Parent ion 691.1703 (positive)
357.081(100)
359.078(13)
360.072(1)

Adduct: [2M+Na]+
Formula: C15H18N4OS2
Instrument: Bruker timsTOF Pro 2
Collision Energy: stepped 20/40/60 eV
